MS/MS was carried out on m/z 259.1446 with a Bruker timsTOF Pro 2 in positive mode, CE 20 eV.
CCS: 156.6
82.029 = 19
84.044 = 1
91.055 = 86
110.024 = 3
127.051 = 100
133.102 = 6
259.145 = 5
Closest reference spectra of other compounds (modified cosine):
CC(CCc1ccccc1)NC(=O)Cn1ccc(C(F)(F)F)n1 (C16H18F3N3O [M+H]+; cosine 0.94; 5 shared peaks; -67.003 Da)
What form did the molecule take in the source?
[M+H]+
Candidate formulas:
C6H20FN6O2P (+1.5 ppm), C10H21F3N2S (-1.7 ppm), C15H18N2O2 (+1.9 ppm); 13 CHNOPSFCl formulas within 10 ppm
Based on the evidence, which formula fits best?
C15H18N2O2
How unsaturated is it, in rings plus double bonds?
8
Candidate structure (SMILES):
Cc1cc(C(=O)NC(C)CCc2ccccc2)on1
